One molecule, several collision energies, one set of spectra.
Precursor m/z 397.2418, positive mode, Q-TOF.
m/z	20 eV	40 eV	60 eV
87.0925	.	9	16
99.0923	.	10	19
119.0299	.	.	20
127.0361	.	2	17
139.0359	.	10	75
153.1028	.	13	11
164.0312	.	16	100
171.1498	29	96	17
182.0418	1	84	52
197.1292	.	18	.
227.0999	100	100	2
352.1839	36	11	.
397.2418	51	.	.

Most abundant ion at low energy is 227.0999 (C11H13F2N2O+); at high energy it is 164.0312 (C9H4F2N+).
ADDUCT: [M+H]+
FRAGMENTS: 352.1839 C18H24F2N3O2+, 227.0999 C11H13F2N2O+, 197.1292 C10H17N2O2+, 182.0418 C9H6F2NO+, 171.1498 C9H19N2O+, 164.0312 C9H4F2N+, 139.0359 C8H5F2+, 127.0361 C7H5F2+
FORMULA: C20H30F2N4O2
SMILES: CN(C)C(CNC(=O)N1CCN(C2CCOCC2)CC1)c1c(F)cccc1F
